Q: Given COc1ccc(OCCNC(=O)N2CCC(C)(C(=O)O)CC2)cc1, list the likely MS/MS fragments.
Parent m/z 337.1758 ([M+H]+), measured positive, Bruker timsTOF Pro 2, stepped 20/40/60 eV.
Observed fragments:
1) 74.024(4)
2) 79.054(9) [C6H7+]
3) 81.070(20) [C6H9+]
4) 82.065(25) [C5H8N+]
5) 95.049(5) [C6H7O+]
6) 98.097(51) [C6H12N+]
7) 99.055(13) [C4H7N2O+]
8) 124.076(9) [C7H10NO+]
9) 126.092(15) [C7H12NO+]
10) 142.087(76) [C7H12NO2+]
11) 144.102(29) [C7H14NO2+]
12) 167.118(6) [C9H15N2O+]
13) 168.103(24) [C9H14NO2+]
14) 170.082(100) [C8H12NO3+]
15) 213.124(75) [C10H17N2O3+]
16) 337.176(81) [C17H25N2O5+]
Ion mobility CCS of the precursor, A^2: 185.9
